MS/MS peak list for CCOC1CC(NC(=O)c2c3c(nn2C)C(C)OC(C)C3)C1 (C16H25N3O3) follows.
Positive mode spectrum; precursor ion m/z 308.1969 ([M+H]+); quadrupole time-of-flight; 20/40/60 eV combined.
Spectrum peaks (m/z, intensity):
80.050 42 C5H6N+
93.052 28
94.066 48 C6H8N+
95.062 41 C5H7N2+
105.046 28 C6H5N2+
121.077 178 C7H9N2+
123.092 60 C7H11N2+
149.072 299 C8H9N2O+
167.119 35 C9H15N2O+
175.088 46 C10H11N2O+
193.098 284 C10H13N2O2+
236.140 63 C12H18N3O2+
264.171 25 C14H22N3O2+
290.187 79 C16H24N3O2+
308.198 999 C16H26N3O3+
